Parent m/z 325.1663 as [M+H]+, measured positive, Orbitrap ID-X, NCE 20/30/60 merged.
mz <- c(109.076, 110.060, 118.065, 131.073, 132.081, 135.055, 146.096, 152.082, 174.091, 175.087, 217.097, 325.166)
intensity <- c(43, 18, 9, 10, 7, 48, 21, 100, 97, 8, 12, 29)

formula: C18H20N4O2
fragments: 174.091 C11H12NO+; 152.082 C7H10N3O+; 135.055 C7H7N2O+
smiles: c1cc(C)ccc1N1CC(NC(=O)Nc2cccc(C)n2)CC1=O
